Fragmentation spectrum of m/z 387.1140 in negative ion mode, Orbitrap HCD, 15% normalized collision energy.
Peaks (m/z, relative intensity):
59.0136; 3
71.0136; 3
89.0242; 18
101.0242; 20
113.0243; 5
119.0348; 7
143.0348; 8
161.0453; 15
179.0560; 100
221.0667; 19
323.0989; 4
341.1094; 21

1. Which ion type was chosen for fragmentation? [M+HCOO]-
2. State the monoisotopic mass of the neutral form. 342.1162
3. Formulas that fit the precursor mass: C12H21F2N2O5P (+0.5 ppm), C12H22O11 (-1.2 ppm), C11H17F3N4O5 (+2.0 ppm), C17H18N4O2S (+2.2 ppm), C14H16F6N2O (-2.6 ppm); 34 CHNOPSFCl formulas within 5 ppm
4. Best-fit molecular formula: C12H22O11
5. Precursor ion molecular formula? C13H23O13-
6. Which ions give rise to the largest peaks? 341.1094 C12H21O11-; 221.0667 C8H13O7-; 179.0560 C6H11O6-; 101.0242 C4H5O3-; 89.0242 C3H5O3-
7. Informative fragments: 113.0243 = hexuronic-acid or hexose ring fragment, 59.0136 = acetate or sugar cross-ring ion
8. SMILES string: C(OC1OC(CO)C(O)C(O)C1O)C1OC(O)C(O)C(O)C1O
9. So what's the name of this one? melibiose
10. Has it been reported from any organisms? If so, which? Escherichia coli, Homo sapiens, Gentiana lutea, Acanthophyllum gypsophiloides and 3 more
